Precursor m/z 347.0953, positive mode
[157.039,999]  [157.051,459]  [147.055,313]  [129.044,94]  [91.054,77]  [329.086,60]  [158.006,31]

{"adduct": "[M+H]+", "neutral_mass": "346.0888", "candidate_formulas": "C11H18N6O3S2 (-0.5 ppm), C16H12F2N4O3 (+0.8 ppm), C19H14N4OS (-2.3 ppm), C13H19ClF4N2S (-3.9 ppm), C12H19N4O4PS (+4.5 ppm); 49 CHNOPSFCl formulas within 5 ppm", "formula": "C19H14N4OS", "smiles": "Cc1nc(-c2ccccc2NC(=O)c2ccc3nccnc3c2)cs1", "instrument": "Orbitrap ID-X", "collision_energy": "60% (normalized)"}
